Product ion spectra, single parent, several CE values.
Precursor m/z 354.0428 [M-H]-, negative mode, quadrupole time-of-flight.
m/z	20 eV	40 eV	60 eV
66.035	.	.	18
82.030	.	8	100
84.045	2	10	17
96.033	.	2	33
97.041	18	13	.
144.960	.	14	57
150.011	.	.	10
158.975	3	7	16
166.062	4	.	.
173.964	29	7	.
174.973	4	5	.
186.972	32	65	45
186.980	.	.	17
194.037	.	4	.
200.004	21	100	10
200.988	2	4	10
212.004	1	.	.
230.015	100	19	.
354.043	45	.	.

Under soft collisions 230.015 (C10H10Cl2NO-) leads; under hard collisions 82.030 (C4H4NO-) leads.
Main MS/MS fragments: 230.015 C10H10Cl2NO-, 200.988 C9H7Cl2O-, 200.004 C9H8Cl2N-, 186.972 C8H5Cl2O-, 150.011 C8H5ClN-, 144.960 C6H3Cl2-, 97.041 C4H5N2O-, 84.045 C4H6NO-. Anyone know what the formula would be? C15H15Cl2N3O3. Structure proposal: N1(C(=O)Nc2cc(C)on2)CCOC(c2ccc(Cl)c(Cl)c2)C1. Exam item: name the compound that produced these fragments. 2-(3,4-dichlorophenyl)-N-(5-methyl-1,2-oxazol-3-yl)morpholine-4-carboxamide.
